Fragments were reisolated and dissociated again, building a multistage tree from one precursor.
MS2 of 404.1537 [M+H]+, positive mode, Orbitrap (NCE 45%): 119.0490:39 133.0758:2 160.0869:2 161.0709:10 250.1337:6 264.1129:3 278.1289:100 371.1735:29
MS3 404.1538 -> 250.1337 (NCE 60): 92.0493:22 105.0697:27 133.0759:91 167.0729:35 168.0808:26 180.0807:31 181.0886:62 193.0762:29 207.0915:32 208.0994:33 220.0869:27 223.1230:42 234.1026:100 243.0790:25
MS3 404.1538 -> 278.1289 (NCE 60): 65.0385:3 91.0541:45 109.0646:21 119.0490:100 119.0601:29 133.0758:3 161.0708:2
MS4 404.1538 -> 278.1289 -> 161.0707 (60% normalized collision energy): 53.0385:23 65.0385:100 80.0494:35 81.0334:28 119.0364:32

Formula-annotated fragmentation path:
C22H22N5OS+ -(C6H6N2OS)-> C16H16N3+
C22H22N5OS+ -(C5H6N2S)-> C17H16N3O+
What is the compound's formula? C22H21N5OS
Structural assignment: Cc1ccc(C(=O)Nc2ccc3c(c2)nc(CSc2nccc(C)n2)n3C)cc1
